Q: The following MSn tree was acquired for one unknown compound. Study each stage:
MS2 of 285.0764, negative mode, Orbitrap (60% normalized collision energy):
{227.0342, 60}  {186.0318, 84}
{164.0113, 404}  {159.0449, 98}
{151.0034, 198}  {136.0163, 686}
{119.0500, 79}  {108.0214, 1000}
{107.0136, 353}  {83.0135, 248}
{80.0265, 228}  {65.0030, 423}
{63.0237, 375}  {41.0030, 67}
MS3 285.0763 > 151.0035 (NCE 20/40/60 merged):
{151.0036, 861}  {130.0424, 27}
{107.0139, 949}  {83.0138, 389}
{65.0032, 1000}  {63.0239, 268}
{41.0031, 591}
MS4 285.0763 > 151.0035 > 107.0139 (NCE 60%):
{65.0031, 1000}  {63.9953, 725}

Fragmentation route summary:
C16H13O5- -(C9H10O)-> C7H3O4- -(CO2)-> C6H3O2-
ADDUCT: [M-H]-
FORMULA: C16H14O5
SMILES: COc1ccc(C2CC(=O)c3c(O)cc(O)cc3O2)cc1
NAME: Isosakuranetin
REPORTED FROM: Chromolaena odorata, Artemisia campestris, Populus tremuloides, Populus grandidentata and 30 more
